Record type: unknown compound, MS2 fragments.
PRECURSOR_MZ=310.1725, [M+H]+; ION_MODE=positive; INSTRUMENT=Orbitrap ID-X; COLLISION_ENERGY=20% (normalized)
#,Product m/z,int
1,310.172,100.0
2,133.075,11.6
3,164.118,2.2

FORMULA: C16H21F2N3O
SMILES: c1cccnc1N1CC(N(C)C(=O)C2CCC(F)(F)CC2)C1
